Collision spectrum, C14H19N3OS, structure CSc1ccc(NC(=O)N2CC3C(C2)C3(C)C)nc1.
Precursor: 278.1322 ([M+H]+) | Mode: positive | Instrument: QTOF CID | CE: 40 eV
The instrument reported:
97.0112 11
108.9986 2
124.0222 19
126.0252 4
141.0489 6
152.0047 4
167.0282 100
CCS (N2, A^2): 168.0
